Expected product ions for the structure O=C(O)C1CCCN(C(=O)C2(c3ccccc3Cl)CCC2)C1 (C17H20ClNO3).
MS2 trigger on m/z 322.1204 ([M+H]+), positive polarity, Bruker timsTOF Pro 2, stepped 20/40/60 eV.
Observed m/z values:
(115.055,106) [C9H7+] (125.016,206) [C7H6Cl+] (129.071,366) [C10H9+] (130.079,576) [C10H10+] (137.016,115) [C8H6Cl+] (165.047,999) [C10H10Cl+] (322.121,145) [C17H21ClNO3+]
